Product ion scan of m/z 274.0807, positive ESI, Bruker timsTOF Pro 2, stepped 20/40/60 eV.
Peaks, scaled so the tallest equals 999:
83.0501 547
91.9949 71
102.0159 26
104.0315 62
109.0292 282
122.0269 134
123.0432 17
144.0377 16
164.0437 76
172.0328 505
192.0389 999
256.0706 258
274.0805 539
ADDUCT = [M+H]+
FORMULA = C11H10F3N3O2
SMILES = Cc1occc1C(=O)Nc1cc(C(F)(F)F)n(C)n1
NAME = 2-methyl-N-[1-methyl-5-(trifluoromethyl)-1H-pyrazol-3-yl]furan-3-carboxamide
